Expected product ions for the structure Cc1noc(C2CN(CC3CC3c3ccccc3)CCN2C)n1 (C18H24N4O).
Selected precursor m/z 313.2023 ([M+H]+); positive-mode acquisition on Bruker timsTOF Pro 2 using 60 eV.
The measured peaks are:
{"peak_mz": [91.0545, 103.0546, 115.0549, 116.0626, 127.0549, 128.0627, 129.0703, 131.0863],
 "ab": [1000, 37, 156, 238, 21, 56, 87, 105],
 "annotation": ["C7H7+", "C8H7+", "C9H7+", "C9H8+", "C10H7+", "C10H8+", "C10H9+", "C10H11+"]}
Ion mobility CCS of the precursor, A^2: 180.8
